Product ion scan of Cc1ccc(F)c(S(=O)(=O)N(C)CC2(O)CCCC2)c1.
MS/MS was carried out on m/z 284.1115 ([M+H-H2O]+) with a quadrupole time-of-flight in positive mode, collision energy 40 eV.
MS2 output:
peak_mz | int % | Annotation
:-: | :-: | :-:
77.0389 | 4.4 | C6H5+
79.0542 | 7.9 | C6H7+
81.0700 | 4.0 | C6H9+
83.0293 | 14.0 | 
97.0451 | 2.0 | C6H6F+
109.0451 | 100.0 | C7H6F+
110.0966 | 4.8 | C7H12N+
125.0404 | 4.7 | 
137.0516 | 11.8 | C4H11NO2S+
173.0075 | 20.2 | C7H6FO2S+
Collision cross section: 160.7
